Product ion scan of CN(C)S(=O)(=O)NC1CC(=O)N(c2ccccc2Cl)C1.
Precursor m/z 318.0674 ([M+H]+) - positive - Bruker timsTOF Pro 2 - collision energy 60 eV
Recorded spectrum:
77.0397:5[C6H5+] 103.0550:4 111.0005:57 117.0577:13[C8H7N+] 125.0163:4 130.0662:100[C9H8N+] 138.0115:72 139.0066:5 140.0265:18[C7H7ClN+] 164.0273:4 166.0420:8[C9H9ClN+] 194.0374:12[C10H9ClNO+]
CCS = 162.9
